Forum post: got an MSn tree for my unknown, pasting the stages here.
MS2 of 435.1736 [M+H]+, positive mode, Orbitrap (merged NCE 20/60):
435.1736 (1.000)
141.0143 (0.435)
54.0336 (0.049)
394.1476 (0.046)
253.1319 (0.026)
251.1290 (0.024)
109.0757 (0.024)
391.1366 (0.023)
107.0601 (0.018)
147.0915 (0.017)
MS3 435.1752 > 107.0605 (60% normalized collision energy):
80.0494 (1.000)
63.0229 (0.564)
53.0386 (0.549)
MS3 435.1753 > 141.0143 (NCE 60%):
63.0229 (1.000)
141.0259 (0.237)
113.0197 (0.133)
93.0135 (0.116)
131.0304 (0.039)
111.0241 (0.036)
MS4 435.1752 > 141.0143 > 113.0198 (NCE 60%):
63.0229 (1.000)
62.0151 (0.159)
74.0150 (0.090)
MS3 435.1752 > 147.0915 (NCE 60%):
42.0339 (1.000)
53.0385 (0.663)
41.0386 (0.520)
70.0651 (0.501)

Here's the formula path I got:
C23H21F2N6O+ -(C17H14F2N4O)-> C6H7N2+
C23H21F2N6O+ -(C16H18N6)-> C7H3F2O+ -(CO)-> C6H3F2+
formula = C23H20F2N6O
smiles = c1ccc(F)c(C(=O)Nc2ccc(Nc3ccc(-n4nc(C)c(C)c4C)nn3)cc2)c1F
